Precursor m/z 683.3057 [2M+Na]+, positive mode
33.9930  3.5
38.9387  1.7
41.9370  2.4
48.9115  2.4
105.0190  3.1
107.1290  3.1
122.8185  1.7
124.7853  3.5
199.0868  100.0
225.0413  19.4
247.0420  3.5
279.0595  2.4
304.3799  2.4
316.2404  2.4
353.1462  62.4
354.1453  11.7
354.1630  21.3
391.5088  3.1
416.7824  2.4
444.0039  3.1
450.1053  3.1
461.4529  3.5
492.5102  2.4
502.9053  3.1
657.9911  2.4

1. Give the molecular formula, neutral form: C18H22N2O4
2. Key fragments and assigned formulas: 199.0868 C12H11N2O+
3. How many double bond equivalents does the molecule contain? 9
4. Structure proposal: O=C(CC1(C(=O)O)CCCC1)Nc1ccc(C(=O)NC2CC2)cc1
5. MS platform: Bruker timsTOF Pro 2
6. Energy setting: 60 eV
7. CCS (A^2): 260.2
